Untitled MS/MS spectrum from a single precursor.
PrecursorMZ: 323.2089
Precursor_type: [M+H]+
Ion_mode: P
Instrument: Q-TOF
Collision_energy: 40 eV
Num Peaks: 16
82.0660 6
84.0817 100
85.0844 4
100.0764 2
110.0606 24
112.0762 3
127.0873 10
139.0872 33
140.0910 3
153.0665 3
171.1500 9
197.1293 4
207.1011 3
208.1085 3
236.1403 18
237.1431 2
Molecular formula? C16H26N4O3
Does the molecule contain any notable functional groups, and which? tertiary amine, urea, morpholine, pyrrolidine
Q: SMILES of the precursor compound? CCc1cc(CNC(=O)N2CCCC2CN2CCOCC2)on1
Q: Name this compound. N-[(3-ethyl-1,2-oxazol-5-yl)methyl]-2-[(morpholin-4-yl)methyl]pyrrolidine-1-carboxamide
